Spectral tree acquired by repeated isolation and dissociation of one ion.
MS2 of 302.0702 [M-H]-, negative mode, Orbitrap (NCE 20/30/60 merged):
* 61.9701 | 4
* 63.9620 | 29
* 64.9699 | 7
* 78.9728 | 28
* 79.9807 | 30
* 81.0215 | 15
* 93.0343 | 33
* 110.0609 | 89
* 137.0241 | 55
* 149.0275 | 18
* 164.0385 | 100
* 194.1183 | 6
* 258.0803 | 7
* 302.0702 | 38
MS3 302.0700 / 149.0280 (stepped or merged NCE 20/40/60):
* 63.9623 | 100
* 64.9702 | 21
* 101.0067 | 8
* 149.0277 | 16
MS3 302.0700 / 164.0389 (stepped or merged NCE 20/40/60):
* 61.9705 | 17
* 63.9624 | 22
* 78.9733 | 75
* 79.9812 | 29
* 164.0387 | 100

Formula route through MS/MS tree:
C12H16NO6S-, minus C7H7NO3 gives C5H9O3S-
C12H16NO6S-, minus C7H6O3 gives C5H10NO3S-
{"formula": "C12H17NO6S", "smiles": "Cc1oc(CNS(=O)(=O)CC2CCCO2)cc1C(=O)O"}
